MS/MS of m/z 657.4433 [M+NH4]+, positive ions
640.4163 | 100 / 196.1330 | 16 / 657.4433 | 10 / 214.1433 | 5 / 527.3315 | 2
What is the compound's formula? C33H57N3O9. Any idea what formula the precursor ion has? C33H61N4O9+. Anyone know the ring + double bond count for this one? 7. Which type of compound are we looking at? Peptidomimetics / Depsipeptides. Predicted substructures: lactone, lactam. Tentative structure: CC(C)C1OC(=O)C(C(C)C)N(C)C(=O)C(C(C)C)OC(=O)C(C(C)C)N(C)C(=O)C(C(C)C)OC(=O)C(C(C)C)N(C)C1=O. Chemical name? Enniatin B. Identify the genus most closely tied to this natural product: Fusarium. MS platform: Orbitrap ID-X. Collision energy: NCE 15.
